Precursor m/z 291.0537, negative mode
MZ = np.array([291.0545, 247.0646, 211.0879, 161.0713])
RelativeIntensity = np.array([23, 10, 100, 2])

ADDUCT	[M-H]-
CANDIDATE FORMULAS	C14H13ClN2O3 (-1.7 ppm), C7H12F4N4O2S (-2.5 ppm), C6H18FN4O2PS2 (+5.8 ppm), C8H18Cl2N2O5 (+5.8 ppm); 57 CHNOPSFCl formulas within 10 ppm
FORMULA	C14H13ClN2O3
FRAGMENTS	247.0646 C13H12ClN2O-, 211.0879 C13H11N2O-
NEUTRAL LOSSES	CO2 (carbon dioxide) to 247.0646
RDBE	9
NAME	2-chloro-5-(1,5-dimethyl-1H-pyrrole-2-amido)benzoic acid
SMILES	Cc1ccc(C(=O)Nc2ccc(Cl)c(C(=O)O)c2)n1C
INSTRUMENT	Bruker timsTOF Pro 2
COLLISION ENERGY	20 eV
CCS	175.9
